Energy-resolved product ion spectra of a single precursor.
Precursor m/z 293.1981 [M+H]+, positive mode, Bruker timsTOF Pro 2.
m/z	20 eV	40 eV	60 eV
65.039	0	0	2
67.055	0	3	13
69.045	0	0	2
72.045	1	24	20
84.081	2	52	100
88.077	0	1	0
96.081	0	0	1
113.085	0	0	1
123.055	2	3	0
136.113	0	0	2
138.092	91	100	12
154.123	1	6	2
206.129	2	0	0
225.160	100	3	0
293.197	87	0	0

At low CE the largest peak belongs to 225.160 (C12H21N2O2+); by high CE, 84.081 (C5H10N+) is largest.
Fragments	225.160 C12H21N2O2+, 138.092 C8H12NO+, 84.081 C5H10N+, 72.045 C3H6NO+, 67.055 C5H7+
Formula	C15H24N4O2
Smiles	O=C(CCn1cccn1)NC1CCCC1N1CCC(O)C1
Name	N-[(1R,2S)-2-(3-hydroxypyrrolidin-1-yl)cyclopentyl]-3-(1H-pyrazol-1-yl)propanamide
